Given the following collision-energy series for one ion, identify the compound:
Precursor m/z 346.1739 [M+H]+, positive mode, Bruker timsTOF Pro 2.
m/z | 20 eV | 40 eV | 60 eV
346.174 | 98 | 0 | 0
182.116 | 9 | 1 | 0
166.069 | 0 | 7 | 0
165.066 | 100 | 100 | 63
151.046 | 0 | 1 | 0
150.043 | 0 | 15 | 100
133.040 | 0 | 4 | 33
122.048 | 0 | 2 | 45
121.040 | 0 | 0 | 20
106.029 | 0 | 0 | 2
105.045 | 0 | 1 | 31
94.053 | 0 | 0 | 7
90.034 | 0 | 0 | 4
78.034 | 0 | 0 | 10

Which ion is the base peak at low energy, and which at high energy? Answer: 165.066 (C8H9N2O2+) and 150.043 (C7H6N2O2+), respectively.
FRAGMENTS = 165.066 C8H9N2O2+; 150.043 C7H6N2O2+; 133.040 C7H5N2O+; 122.048 C6H6N2O+; 121.040 C6H5N2O+; 105.045 C6H5N2+; 78.034 C5H4N+
FORMULA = C16H22F3N3O2
SMILES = COc1ccc(NC(=O)N2CCC(C(F)(F)F)C(C)(C)C2)c(C)n1
NAME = N-(6-methoxy-2-methylpyridin-3-yl)-3,3-dimethyl-4-(trifluoromethyl)piperidine-1-carboxamide
